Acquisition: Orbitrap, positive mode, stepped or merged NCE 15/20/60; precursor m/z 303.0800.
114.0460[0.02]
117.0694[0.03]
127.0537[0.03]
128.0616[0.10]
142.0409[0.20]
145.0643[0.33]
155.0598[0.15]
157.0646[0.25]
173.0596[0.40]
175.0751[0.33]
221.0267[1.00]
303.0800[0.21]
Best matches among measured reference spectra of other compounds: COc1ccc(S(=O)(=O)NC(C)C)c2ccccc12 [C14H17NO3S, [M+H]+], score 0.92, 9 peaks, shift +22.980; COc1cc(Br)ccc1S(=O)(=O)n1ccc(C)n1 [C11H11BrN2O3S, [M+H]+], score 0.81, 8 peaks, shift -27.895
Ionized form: [M+H]+
What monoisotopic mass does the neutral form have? 302.0725
Which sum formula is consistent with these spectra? C15H14N2O3S
Which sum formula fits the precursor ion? C15H15N2O3S+
What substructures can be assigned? methoxy; benzene ring; imidazole
Annotation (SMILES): COc1ccc(S(=O)(=O)n2cnc(C)c2)c2ccccc12
